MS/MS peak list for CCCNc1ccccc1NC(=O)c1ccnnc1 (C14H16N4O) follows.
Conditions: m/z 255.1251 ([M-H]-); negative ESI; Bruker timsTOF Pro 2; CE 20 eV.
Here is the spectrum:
+++ [>30%]: 175.087 [C10H11N2O-] 255.125 [C14H15N4O-]
++ [5-30%]: 79.029 [C4H3N2-] 133.040 [C7H5N2O-]
+ [<5%]: 209.108
Collision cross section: 171.9
